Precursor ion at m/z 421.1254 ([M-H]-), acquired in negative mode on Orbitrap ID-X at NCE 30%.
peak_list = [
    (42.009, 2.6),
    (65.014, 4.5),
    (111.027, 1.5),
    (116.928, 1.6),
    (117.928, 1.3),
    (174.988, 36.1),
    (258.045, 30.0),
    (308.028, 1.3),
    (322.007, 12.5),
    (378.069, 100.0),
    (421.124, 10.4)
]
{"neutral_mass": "422.1334", "formula": "C20H26N2O4S2", "groups": "lactam; aniline nitrogen; sulfonamide; benzene ring; thiophene", "smiles": "CCCN1C(=O)C(C)(C)COc2ccc(NS(=O)(=O)c3ccc(CC)s3)cc21"}
